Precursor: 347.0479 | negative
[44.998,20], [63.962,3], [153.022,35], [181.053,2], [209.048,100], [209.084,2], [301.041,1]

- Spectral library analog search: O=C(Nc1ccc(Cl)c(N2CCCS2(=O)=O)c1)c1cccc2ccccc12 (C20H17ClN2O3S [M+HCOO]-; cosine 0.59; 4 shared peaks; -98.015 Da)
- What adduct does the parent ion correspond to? [M+HCOO]-
- Monoisotopic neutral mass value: 302.0492
- Which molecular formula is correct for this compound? C12H15ClN2O3S
- Label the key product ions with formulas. 209.048 C10H10ClN2O-; 153.022 C7H6ClN2-; 63.962 O2S-
- Proposed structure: CCC(=O)Nc1ccc(Cl)c(N2CCCS2(=O)=O)c1
- Instrument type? Orbitrap ID-X
- Collision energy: 60% (normalized)
